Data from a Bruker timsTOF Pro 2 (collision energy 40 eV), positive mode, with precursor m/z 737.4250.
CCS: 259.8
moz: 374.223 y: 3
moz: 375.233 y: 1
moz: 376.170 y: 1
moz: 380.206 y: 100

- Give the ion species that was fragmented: [2M+Na]+
- Neutral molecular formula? C19H27N5O2
- Assign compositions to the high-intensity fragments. 380.206 C19H27N5NaO2+
